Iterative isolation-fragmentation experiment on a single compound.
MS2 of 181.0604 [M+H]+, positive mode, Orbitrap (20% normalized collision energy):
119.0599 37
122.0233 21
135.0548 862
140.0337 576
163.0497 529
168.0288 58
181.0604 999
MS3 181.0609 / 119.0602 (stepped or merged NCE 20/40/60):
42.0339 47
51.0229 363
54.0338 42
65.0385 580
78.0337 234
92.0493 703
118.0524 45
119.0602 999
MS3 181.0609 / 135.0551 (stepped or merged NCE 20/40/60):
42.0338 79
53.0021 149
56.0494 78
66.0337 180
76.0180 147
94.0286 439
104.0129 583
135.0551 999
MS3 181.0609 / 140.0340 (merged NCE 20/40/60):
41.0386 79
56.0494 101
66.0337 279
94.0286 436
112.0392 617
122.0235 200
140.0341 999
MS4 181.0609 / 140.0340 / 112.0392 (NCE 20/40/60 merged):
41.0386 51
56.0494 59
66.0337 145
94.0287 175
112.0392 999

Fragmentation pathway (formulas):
C8H9N2O3+, minus CH2O3 gives C7H7N2+
C8H9N2O3+, minus CH2O2 gives C7H7N2O+
C8H9N2O3+, minus C2H3N gives C6H6NO3+, minus CO gives C5H6NO2+
MolecularFormula: C8H8N2O3. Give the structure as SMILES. CNC(=O)c1cccc(C(=O)O)n1.
